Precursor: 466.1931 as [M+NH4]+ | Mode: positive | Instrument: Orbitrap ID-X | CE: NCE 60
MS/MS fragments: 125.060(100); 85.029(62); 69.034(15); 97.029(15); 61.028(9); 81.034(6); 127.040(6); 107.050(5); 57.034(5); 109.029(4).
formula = C19H28O12
groups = phenol; alcohol; glycoside; benzene ring
name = Orcinol gentiobioside
smiles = Cc1cc(O)cc(OC2OC(COC3OC(CO)C(O)C(O)C3O)C(O)C(O)C2O)c1
main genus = Curculigo
